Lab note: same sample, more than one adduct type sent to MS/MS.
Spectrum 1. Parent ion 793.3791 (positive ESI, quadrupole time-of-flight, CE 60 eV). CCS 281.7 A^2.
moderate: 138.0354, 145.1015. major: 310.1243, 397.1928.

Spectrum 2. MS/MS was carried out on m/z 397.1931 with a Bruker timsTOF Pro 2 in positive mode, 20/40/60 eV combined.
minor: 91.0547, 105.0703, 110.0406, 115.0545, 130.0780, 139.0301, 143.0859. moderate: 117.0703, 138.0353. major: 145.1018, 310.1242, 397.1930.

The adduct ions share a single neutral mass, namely 396.1859 from 793.3791 as [2M+H]+; 396.1858 from 397.1931 as [M+H]+.
FORMULA: C23H25FN2O3
FRAGMENTS: from the [2M+H]+ precursor, 397.1928 C23H26FN2O3+, 310.1243 C19H17FNO2+, 145.1015 C11H13+, 138.0354 C7H5FNO+
SMILES: CC1(C(=O)Nc2ccc(C(=O)N3CCOCC3)c(F)c2)CCCc2ccccc21
NAME: N-[3-fluoro-4-(morpholine-4-carbonyl)phenyl]-1-methyl-1,2,3,4-tetrahydronaphthalene-1-carboxamide
